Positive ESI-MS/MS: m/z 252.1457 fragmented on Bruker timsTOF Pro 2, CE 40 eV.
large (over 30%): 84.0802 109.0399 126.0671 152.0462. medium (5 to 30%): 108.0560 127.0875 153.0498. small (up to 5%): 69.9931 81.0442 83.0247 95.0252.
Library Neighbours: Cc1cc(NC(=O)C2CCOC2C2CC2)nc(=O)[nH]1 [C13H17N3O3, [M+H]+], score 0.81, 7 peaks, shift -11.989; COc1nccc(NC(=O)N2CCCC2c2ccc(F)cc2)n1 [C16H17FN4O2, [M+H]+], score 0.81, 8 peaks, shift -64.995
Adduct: [M+H]+
Candidate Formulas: C11H17N5O2 (+0.8 ppm), C6H18ClN9 (+4.2 ppm), C10H22ClN3O2 (-6.5 ppm); 7 CHNOPSFCl formulas within 10 ppm
Formula: C11H17N5O2
Fragments: 152.0462 C6H6N3O2+; 126.0671 C5H8N3O+; 109.0399 C5H5N2O+; 108.0560 C5H6N3+; 84.0802 C5H10N+
Groups: methoxy, secondary amine, urea, piperidine, pyrimidine
Smiles: COc1nccc(NC(=O)NC2CCCNC2)n1
